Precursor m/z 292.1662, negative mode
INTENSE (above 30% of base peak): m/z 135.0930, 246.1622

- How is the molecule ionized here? [M+HCOO]-
- Exact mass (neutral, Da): 247.1685
- What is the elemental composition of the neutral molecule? C14H21N3O
- Precursor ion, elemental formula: C15H22N3O3-
- Fragment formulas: 246.1622 C14H20N3O-; 135.0930 C8H11N2-
- Which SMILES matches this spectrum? Cc1cc(C)c(NC(=O)NC2CCCC2)c(C)n1
- MS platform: Bruker timsTOF Pro 2
- CE: stepped 20/40/60 eV
- Collision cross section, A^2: 174.2
